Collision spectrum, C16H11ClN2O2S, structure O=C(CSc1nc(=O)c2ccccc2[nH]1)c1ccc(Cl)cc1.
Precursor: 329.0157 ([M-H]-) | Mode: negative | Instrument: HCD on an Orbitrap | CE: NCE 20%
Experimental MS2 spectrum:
No.|Mass|abundance|Annotation
1|329.0146|100|C16H10ClN2O2S-
2|190.0197|68|
3|145.0399|47|C8H5N2O-
4|161.0348|10|
5|286.0090|3|
6|269.0475|2|
7|301.0194|2|C15H10ClN2OS-
8|189.0119|2|
